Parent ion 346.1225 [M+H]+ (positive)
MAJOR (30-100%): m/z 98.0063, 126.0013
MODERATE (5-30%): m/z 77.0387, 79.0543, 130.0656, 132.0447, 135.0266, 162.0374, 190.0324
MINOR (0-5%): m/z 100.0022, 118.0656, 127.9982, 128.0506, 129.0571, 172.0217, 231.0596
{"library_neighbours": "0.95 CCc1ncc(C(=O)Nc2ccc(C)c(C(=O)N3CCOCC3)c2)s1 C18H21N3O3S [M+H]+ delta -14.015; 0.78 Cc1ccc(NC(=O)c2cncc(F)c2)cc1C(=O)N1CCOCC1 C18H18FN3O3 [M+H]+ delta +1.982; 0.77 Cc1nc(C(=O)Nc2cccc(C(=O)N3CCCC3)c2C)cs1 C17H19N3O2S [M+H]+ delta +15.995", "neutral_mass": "345.1147", "formula": "C17H19N3O3S", "fragments": "132.0447 C8H6NO+, 130.0656 C9H8N+, 126.0013 C5H4NOS+, 98.0063 C4H4NS+, 77.0387 C6H5+", "smiles": "Cc1ncc(C(=O)Nc2ccc(C)c(C(=O)N3CCOCC3)c2)s1", "instrument": "Bruker timsTOF Pro 2", "collision_energy": "60 eV", "ccs": "185.6"}
